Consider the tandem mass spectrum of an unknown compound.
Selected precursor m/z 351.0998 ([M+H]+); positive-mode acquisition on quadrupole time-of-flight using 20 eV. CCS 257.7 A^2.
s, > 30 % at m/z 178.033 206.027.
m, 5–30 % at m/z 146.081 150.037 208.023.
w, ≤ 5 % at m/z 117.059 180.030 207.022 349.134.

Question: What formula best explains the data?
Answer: C16H18N2O5S
Question: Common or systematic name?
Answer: 2-{4-[2-(3-oxo-3,4-dihydro-2H-1,4-benzothiazin-4-yl)acetyl]morpholin-2-yl}acetic acid
Question: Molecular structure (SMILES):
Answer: O=C(O)CC1CN(C(=O)CN2C(=O)CSc3ccccc32)CCO1
